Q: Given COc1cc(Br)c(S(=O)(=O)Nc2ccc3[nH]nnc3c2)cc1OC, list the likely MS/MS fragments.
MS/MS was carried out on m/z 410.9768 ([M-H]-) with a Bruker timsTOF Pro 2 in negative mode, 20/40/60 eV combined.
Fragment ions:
* (278.9329) 100 "C8H8BrO4S-"
* (410.9768) 44 "C14H12BrN4O4S-"
* (78.9193) 36 "Br-"
* (142.8800) 8
